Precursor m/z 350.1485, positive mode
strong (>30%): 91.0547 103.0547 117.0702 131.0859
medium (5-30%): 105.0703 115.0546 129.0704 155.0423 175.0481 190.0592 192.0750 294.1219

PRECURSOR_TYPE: [M+H]+
Candidate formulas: C18H18F3N3O (+2.9 ppm), C8H16F5N9O (+4.1 ppm), C15H19N5O5 (+7.5 ppm); 63 CHNOPSFCl formulas within 10 ppm
Suggest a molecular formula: C18H18F3N3O
Main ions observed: 131.0859 C10H11+; 117.0702 C9H9+; 103.0547 C8H7+
Present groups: amide, benzene ring, pyrazole, trifluoromethyl
Output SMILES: O=C(N1CCc2[nH]nc(C(F)(F)F)c2C1)C1(c2ccccc2)CCC1
Instrument: Bruker timsTOF Pro 2
CE: 40 eV
Collision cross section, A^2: 173.1
